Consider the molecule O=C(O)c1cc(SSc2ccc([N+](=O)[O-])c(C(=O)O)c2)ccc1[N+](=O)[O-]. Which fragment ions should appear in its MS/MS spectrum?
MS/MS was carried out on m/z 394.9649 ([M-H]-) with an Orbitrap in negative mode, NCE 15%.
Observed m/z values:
(45.9931 3) NO2-
(110.9907 3)
(138.0193 9) C6H4NO3-
(151.9808 3) C6H2NO2S-
(152.9887 15) C6H3NO2S-
(153.9964 34) C6H4NO2S-
(169.9914 7) C6H4NO3S-
(259.9838 8)
(260.9914 22)
(276.9862 6)
(306.9843 100) C12H7N2O4S2-
(358.9404 3)
(394.9637 8) C14H7N2O8S2-
